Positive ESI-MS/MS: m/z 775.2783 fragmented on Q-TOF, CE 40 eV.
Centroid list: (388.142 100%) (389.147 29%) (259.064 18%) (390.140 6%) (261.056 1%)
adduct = [2M+H]+
formula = C20H22ClN3O3
fragments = 388.142 C20H23ClN3O3+; 259.064 C14H12ClN2O+
smiles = Cc1ccc(-n2ncc(C(=O)N3CCC(C(=O)O)CC3)c2C2CC2)cc1Cl
